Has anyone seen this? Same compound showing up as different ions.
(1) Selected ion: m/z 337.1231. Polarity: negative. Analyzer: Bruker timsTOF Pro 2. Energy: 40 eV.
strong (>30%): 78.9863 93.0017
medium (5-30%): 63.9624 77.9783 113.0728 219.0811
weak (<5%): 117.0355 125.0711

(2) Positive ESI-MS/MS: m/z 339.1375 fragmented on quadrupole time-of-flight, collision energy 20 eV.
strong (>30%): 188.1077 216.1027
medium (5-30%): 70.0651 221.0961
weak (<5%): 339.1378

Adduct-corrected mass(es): 338.1304 from 337.1231 as [M-H]-, 338.1302 from 339.1375 as [M+H]+.
1. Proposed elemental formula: C16H22N2O4S
2. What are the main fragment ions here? from the [M+H]+ precursor, 216.1027 C13H14NO2+; 188.1077 C12H14NO+; 70.0651 C4H8N+
3. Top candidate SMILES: O=C(Cc1ccccc1)N1CCCC1C(=O)NCCS(C)(=O)=O
